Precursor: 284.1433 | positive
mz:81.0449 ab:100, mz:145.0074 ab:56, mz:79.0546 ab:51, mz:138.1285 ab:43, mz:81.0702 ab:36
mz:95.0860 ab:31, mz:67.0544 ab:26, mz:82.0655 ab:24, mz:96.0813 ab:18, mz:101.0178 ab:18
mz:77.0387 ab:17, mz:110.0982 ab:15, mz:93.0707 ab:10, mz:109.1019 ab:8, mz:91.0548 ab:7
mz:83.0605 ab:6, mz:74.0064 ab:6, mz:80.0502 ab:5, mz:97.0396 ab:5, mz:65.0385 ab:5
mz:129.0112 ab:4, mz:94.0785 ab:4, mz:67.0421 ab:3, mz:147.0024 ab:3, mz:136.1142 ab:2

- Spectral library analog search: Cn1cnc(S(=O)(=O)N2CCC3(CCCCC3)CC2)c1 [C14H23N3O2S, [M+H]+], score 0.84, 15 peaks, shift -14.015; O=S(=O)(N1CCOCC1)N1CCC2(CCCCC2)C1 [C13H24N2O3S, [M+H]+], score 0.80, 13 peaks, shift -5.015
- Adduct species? [M+H]+
- Formula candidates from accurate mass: C13H21N3O2S (+2.0 ppm), C11H26NO3PS (-3.8 ppm), C18H18FNO (-4.3 ppm), C9H21N3O7 (-6.8 ppm), C10H25N3O2S2 (-9.9 ppm); 20 CHNOPSFCl formulas within 10 ppm
- Write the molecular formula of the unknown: C13H21N3O2S
- SMILES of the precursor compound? Cn1cnc(S(=O)(=O)N2CCC3(CCCCC3)C2)c1
- Name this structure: 2-[(1-methyl-1H-imidazol-4-yl)sulfonyl]-2-azaspiro[4.5]decane
- MS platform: Bruker timsTOF Pro 2
- Collision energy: 60 eV
- Collision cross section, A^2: 169.2
